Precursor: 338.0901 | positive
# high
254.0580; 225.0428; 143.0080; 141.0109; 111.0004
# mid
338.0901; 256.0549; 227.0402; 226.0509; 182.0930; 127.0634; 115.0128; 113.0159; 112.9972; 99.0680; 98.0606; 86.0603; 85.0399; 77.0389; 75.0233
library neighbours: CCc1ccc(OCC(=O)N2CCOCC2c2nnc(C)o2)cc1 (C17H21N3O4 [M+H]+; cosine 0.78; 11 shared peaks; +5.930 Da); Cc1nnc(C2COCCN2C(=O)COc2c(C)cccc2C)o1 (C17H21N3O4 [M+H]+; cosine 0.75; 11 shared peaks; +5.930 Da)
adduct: [M+H]+
neutral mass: 337.0829
formula: C15H16ClN3O4
fragments: 254.0580 C12H13ClNO3+, 141.0109 C7H6ClO+, 127.0634 C6H9NO2+, 113.0159 C6H6Cl+, 111.0004 C6H4Cl+, 98.0606 C5H8NO+, 86.0603 C4H8NO+, 77.0389 C6H5+
smiles: C(=O)(COc1cccc(Cl)c1)N1CCOCC1c1nnc(C)o1
name: 2-(3-chlorophenoxy)-1-[3-(5-methyl-1,3,4-oxadiazol-2-yl)morpholin-4-yl]ethan-1-one
instrument: Bruker timsTOF Pro 2
collision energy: 20/40/60 eV combined
ccs: 168.4
